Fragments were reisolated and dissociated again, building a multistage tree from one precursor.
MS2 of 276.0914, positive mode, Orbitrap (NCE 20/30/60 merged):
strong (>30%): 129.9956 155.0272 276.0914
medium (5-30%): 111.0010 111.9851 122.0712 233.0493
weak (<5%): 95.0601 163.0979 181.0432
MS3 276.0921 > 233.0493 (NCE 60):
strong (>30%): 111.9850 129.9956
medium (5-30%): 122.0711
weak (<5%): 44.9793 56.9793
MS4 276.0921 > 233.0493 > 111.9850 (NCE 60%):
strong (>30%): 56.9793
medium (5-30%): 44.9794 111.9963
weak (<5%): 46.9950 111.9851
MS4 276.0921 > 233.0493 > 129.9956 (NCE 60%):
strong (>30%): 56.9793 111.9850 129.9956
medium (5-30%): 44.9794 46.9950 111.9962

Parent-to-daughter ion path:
C12H14N5OS+ -(C2H5N)-> C10H9N4OS+ -(C6H7N3)-> C4H2NOS+
Adduct: [M+H]+
Formula: C12H13N5OS
Smiles: O=C(c1cscn1)N1CCN(c2ncccn2)CC1
